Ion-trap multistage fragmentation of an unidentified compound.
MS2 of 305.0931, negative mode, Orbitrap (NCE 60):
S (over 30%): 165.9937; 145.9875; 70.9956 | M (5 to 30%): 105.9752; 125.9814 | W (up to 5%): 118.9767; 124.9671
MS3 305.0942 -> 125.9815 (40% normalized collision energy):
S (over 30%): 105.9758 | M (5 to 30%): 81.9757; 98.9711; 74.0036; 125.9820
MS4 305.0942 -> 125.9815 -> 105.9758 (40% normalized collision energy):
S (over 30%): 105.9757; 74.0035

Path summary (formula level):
C13H16F3N2OS- -(C8H15F2NO)-> C5HFNS- -(FH)-> C5NS-
ADDUCT: [M-H]-
FORMULA: C13H17F3N2OS
SMILES: C(F)(F)(F)c1csc(CC(=O)NCC2(CC)CCC2)n1
